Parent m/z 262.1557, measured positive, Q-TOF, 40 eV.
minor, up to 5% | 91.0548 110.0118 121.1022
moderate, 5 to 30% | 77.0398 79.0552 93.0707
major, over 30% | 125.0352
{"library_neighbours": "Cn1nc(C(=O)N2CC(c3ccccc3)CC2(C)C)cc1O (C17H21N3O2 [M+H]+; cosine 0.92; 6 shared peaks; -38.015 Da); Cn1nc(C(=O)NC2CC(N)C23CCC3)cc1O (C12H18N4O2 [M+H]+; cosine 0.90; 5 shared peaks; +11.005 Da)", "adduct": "[M+H]+", "formula": "C14H19N3O2", "smiles": "COc1cc(C(=O)N2CC3(CCC3)C2C2CC2)n[nH]1"}
